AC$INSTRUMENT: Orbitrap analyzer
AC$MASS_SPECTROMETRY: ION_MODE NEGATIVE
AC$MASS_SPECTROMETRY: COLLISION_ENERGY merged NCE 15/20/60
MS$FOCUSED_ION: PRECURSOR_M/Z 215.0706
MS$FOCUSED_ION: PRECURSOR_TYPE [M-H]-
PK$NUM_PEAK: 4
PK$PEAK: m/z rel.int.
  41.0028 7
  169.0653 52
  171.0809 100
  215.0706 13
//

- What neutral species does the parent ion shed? CO2 (carbon dioxide) to 171.0809, CH2O2 (formic acid (or H2O + CO)) to 169.0653
- What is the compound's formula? C13H12O3
- Structure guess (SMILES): CC(O)(C(=O)O)c1cccc2ccccc12
